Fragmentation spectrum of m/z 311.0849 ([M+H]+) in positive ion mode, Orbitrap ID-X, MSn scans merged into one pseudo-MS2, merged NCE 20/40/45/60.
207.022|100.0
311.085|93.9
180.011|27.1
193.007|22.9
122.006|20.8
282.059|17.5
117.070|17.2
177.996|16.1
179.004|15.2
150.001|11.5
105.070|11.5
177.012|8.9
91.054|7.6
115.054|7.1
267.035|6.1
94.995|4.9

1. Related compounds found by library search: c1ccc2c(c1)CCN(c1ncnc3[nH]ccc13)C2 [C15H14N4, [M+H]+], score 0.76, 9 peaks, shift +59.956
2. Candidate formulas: C17H14N2O2S (+0.1 ppm), C16H16ClFO3 (+1.4 ppm), C10H14N8S2 (-2.1 ppm), C9H18N4O4S2 (+2.2 ppm); 31 CHNOPSFCl formulas within 5 ppm
3. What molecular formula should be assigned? C17H14N2O2S
4. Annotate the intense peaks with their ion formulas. 207.022 C9H7N2O2S+; 193.007 C8H5N2O2S+; 180.011 C8H6NO2S+
5. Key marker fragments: 91.054 = benzyl/tropylium
6. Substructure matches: benzene ring, thiazole
7. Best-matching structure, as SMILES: c1ccc2c(c1)CCN(c1nc3cc4c(cc3s1)OCO4)C2
